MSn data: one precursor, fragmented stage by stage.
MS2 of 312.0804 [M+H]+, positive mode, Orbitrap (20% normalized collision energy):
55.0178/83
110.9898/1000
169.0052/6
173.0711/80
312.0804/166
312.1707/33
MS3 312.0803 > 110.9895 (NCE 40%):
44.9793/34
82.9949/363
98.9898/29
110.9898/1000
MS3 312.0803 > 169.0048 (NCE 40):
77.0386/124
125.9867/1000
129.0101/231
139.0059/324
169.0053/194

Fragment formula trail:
C16H14N3O2S+ -(C11H11N3O)-> C5H3OS+
formula: C16H13N3O2S
smiles: O=C(c1cccs1)N1CC(c2nc(-c3ccccc3)no2)C1
